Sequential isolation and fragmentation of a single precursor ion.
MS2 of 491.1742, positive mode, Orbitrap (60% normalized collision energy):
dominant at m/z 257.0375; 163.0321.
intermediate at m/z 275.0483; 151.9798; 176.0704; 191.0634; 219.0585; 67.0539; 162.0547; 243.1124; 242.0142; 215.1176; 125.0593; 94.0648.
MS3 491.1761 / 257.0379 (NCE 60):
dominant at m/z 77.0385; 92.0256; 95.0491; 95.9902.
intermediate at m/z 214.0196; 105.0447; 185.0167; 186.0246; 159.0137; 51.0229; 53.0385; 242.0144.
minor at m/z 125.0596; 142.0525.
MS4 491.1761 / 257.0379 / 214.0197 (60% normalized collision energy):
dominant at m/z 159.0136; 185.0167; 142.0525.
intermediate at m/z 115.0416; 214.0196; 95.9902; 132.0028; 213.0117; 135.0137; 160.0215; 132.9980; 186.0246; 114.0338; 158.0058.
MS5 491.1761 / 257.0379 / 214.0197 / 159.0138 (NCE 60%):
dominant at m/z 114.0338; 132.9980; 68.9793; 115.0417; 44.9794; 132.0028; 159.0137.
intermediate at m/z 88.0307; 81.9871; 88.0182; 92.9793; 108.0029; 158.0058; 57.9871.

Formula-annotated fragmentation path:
C26H27N4O4S+, minus C13H18N2O2 gives C13H9N2O2S+, minus C2H3O gives C11H6N2OS+, minus C2HNO gives C9H5NS+
- Which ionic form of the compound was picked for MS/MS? [M+H]+
- What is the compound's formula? C26H26N4O4S
- Predicted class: Thienopyrimidines
- Annotation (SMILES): COc1cccc(NC(=O)C2CCCN(c3nc4ccsc4c(=O)n3-c3cccc(OC)c3)C2)c1
- Give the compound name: N-(3-METHOXYPHENYL)-1-[3-(3-METHOXYPHENYL)-4-OXO-3H,4H-THIENO[3,2-D]PYRIMIDIN-2-YL]PIPERIDINE-3-CARBOXAMIDE
